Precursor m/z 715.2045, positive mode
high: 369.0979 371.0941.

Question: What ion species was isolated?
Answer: [2M+Na]+
Question: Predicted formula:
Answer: C18H19ClN2O3
Question: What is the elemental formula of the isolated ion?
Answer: C36H38Cl2N4NaO6+
Question: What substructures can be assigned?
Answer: amide, tertiary amine, benzene ring, aryl chloride
Question: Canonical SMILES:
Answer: CN(CC(=O)NCc1ccc2c(c1)OCO2)Cc1cccc(Cl)c1
Question: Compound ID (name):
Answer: N-[(1,3-dioxaindan-5-yl)methyl]-2-{[(3-chlorophenyl)methyl](methyl)amino}acetamide
Question: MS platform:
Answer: Bruker timsTOF Pro 2
Question: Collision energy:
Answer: 20/40/60 eV combined
Question: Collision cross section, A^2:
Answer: 255.4
